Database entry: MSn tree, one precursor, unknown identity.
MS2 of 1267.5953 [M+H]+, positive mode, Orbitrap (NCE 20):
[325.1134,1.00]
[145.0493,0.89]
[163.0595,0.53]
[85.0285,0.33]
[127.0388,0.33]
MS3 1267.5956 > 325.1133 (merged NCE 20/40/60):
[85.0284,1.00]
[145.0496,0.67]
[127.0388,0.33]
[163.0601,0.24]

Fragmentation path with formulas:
C59H95O29+ -(C47H74O19)-> C12H21O10+
- Formula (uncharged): C59H94O29
- Which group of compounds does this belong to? Terpene glycosides
- Elucidated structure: OC1C(CO)OC(OC2C(O)C(COC3OC(CO)C(O)C(O)C3OC3OC(CO)C(O)C(O)C3O)OC(OC(=O)C34CCC(C)(C)CC3C3=CCC5C6(C)CCC(OC7OCC(O)C(O)C7O)C(C)(C(=O)O)C6CCC5(C)C3(C)CC4)C2O)C(O)C1O
- Which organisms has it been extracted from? Dianthus versicolor, Dianthus japonicus, Dianthus chinensis
